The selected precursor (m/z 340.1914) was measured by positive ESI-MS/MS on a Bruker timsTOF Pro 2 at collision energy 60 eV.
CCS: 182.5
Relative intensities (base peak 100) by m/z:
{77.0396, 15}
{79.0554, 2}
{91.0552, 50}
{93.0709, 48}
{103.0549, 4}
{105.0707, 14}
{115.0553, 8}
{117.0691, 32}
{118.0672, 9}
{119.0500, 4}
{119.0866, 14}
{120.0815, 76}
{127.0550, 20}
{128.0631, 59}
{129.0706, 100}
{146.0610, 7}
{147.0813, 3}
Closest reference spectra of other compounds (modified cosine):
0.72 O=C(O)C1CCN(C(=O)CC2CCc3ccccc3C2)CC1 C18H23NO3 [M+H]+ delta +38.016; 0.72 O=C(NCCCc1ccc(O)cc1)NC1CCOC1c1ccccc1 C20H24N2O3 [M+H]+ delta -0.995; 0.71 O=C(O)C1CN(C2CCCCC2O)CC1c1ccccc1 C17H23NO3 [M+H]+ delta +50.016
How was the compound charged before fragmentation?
[M+H]+
Which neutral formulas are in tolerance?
C12H27FN5O3P (+1.7 ppm), C21H25NO3 (+2.0 ppm), C11H26FN7O2S (-3.4 ppm), C17H21N7O (+9.9 ppm); 32 CHNOPSFCl formulas within 10 ppm
Elemental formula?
C21H25NO3
Substructure-indicative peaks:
91.0552 = benzyl/tropylium, 77.0396 = phenyl
Annotated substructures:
amide, alcohol, benzene ring
Proposed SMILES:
CCOCc1ccccc1CNC(=O)C1(O)CCc2ccccc2C1
